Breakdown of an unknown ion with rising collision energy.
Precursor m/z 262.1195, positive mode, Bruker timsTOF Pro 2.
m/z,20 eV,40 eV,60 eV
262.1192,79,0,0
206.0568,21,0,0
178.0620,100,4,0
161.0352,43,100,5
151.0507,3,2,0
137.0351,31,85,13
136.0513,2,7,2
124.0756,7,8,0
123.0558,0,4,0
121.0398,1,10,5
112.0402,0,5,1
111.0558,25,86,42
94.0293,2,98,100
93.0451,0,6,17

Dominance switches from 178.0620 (C8H8N3O2+) to 94.0293 (C5H4NO+) across the collision energy range.
Adduct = [M+H]+
Fragments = 206.0568 C9H8N3O3+; 178.0620 C8H8N3O2+; 137.0351 C6H5N2O2+; 111.0558 C5H7N2O+; 94.0293 C5H4NO+; 93.0451 C5H5N2+
Formula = C13H15N3O3
Smiles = CCC(C)c1cc(C(=O)Nc2ncccc2O)on1
Name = 3-(butan-2-yl)-N-(3-hydroxypyridin-2-yl)-1,2-oxazole-5-carboxamide
